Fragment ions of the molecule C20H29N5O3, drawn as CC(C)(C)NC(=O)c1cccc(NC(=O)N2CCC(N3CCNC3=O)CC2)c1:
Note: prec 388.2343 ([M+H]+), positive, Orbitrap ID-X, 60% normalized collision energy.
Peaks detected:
67.0542 9 C5H7+
84.0807 9 C5H10N+
87.0552 74 C3H7N2O+
125.0709 100 C6H9N2O+
146.0236 11 C8H4NO2+
153.1022 12 C8H13N2O+
168.0768 31 C7H10N3O2+
196.1080 28 C9H14N3O2+
